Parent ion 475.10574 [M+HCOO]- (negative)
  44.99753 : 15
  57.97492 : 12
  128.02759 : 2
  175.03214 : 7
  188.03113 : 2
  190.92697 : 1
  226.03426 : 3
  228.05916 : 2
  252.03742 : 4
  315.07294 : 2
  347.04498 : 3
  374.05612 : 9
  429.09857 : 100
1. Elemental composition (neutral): C21H17F3N4OS
2. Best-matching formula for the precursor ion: C22H18F3N4O3S-
3. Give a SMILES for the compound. CCc1nn2c(CNC(=O)c3ccc(C(F)(F)F)cc3)c(-c3ccccc3)nc2s1
4. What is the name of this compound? N-({2-ETHYL-6-PHENYLIMIDAZO[2,1-B][1,3,4]THIADIAZOL-5-YL}METHYL)-4-(TRIFLUOROMETHYL)BENZAMIDE
5. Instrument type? Orbitrap ID-X
6. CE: NCE 20
